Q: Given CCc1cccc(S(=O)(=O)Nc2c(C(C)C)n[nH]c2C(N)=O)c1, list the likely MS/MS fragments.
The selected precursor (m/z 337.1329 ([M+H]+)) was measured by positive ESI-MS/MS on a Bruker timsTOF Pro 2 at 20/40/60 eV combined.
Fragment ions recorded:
105.070: 8.4%
123.043: 7.2%
124.087: 9.9%
133.065: 21.5%
136.051: 62.7%
151.074: 5.5%
151.099: 5.5%
153.037: 9.6%
153.078: 42.7%
168.101: 100.0%
320.107: 55.7%
337.133: 9.3%
